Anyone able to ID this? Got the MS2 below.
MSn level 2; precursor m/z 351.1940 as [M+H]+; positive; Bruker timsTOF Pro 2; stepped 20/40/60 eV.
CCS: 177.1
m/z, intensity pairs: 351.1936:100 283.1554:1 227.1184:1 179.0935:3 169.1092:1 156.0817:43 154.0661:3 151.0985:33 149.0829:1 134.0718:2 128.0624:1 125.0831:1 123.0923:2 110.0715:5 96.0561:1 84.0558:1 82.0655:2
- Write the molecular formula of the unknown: C19H22N6O
- Structure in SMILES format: Cc1nnc2n1CC(C(=O)NCCc1cccc3cccnc13)N(C)C2
